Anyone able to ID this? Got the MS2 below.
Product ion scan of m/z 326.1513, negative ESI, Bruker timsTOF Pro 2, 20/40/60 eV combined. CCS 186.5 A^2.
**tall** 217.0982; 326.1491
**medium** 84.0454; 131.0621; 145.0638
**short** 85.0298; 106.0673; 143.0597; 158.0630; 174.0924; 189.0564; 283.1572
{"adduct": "[M-H]-", "formula": "C18H21N3O3", "smiles": "Cc1noc(C)c1CNC(=O)c1ccccc1N(C)C(=O)C1CC1", "name": "N-[(3,5-dimethyl-1,2-oxazol-4-yl)methyl]-2-(N-methylcyclopropaneamido)benzamide"}
